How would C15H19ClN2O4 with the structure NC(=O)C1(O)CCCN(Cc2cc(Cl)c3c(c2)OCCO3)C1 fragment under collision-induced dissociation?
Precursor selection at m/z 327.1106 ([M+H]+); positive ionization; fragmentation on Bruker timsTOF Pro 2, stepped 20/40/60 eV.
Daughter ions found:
91.0555 | 5 "C7H7+" / 111.0005 | 3 "C6H4Cl+" / 138.9961 | 2 "C7H4ClO+" / 155.0268 | 7 "C8H8ClO+" / 157.0061 | 15 "C7H6ClO2+" / 165.0113 | 5 "C9H6ClO+" / 183.0221 | 100 / 327.1113 | 19 "C15H20ClN2O4+"
CCS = 177.1
